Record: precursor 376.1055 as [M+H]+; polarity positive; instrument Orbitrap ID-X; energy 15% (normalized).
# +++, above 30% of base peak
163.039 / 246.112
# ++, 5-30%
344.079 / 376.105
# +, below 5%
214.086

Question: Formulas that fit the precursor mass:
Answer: C18H18ClN3O4 (-1.0 ppm), C17H18FN5S2 (-1.4 ppm), C17H15F2N5OS (+4.5 ppm); 61 CHNOPSFCl formulas within 5 ppm
Question: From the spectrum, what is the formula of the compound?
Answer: C18H18ClN3O4
Question: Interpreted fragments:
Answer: 344.079 C17H15ClN3O3+; 246.112 C14H16NO3+; 163.039 C9H7O3+
Question: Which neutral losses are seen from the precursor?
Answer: CH4O (methanol) to 344.079
Question: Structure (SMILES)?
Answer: COC(=O)c1ccccc1C(=O)N1CCCC(Oc2ncc(Cl)cn2)C1
